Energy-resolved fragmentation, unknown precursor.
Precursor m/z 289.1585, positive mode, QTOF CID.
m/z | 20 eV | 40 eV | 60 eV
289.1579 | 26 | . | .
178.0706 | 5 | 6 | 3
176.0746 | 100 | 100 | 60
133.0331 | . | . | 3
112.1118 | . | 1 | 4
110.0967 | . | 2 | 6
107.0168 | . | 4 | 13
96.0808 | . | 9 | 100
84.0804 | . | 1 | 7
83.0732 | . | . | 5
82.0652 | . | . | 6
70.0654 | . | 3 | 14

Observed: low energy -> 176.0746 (C7H14NO2S+) base peak; high energy -> 96.0808 (C6H10N+) base peak.
1. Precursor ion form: [M+H]+
2. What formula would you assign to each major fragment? 176.0746 C7H14NO2S+, 107.0168 C3H7O2S+, 96.0808 C6H10N+, 70.0654 C4H8N+
3. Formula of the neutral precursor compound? C13H24N2O3S
4. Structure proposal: CC(C(=O)N1CCCCC1)N1CCCS(=O)(=O)CC1
